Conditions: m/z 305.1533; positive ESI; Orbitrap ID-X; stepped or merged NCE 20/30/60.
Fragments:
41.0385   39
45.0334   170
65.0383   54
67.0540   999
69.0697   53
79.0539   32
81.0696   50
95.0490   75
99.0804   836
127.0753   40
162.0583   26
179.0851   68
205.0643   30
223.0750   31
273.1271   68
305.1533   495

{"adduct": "[M+H]+", "formula": "C13H24N2O4S", "smiles": "COCC1(C(=O)N2CC(C)C(CS(N)(=O)=O)C2)CCC1"}
